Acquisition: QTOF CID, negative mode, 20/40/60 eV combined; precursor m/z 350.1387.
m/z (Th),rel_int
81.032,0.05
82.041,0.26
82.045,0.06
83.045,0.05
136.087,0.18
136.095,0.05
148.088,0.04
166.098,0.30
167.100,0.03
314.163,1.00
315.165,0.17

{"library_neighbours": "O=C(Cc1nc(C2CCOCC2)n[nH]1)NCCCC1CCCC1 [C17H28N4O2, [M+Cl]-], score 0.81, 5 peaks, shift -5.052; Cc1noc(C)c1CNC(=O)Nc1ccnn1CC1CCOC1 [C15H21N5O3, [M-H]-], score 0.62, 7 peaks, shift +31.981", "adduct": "[M+Cl]-", "formula": "C16H21N5O2", "neutral_losses": "ClH (hydrogen chloride) to 314.163", "smiles": "CC(NC(=O)Nc1ccnn1CC1CCOC1)c1ccccn1"}
